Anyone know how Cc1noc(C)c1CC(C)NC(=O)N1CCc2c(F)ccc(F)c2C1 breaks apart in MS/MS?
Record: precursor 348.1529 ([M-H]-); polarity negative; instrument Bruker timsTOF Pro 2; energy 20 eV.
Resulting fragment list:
348.153 999 C18H20F2N3O2-
328.147 231 C18H19FN3O2-
321.140 53 C17H19F2N2O2-
191.062 34
179.083 279 C9H11N2O2-
178.098 26 C9H12N3O-
168.063 270 C9H8F2N-
148.056 87 C9H7FN-
141.052 131 C8H7F2-
139.036 20 C8H5F2-
113.020 41 C6H3F2-
CCS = 183.1
